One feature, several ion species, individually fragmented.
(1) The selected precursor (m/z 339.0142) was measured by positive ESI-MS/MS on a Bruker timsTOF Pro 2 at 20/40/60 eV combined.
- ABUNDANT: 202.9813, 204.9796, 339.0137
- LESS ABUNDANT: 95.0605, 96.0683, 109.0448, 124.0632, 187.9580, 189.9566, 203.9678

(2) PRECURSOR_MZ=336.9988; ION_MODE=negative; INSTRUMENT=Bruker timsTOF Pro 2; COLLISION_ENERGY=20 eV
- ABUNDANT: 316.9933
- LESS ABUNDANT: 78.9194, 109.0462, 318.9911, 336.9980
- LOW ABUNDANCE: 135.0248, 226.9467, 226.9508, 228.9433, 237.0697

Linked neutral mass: 338.0069 from 339.0142 as [M+H]+, 338.0061 from 336.9988 as [M-H]-
What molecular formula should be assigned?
C14H12BrFN2O2
Formula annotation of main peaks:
from the [M+H]+ precursor, 202.9813 C6H8BrN2O+, 187.9580 C5H5BrN2O+, 124.0632 C6H8N2O+, 109.0448 C7H6F+, 95.0605 C5H7N2+
What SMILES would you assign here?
Cn1cc(NC(=O)Cc2ccccc2F)cc(Br)c1=O
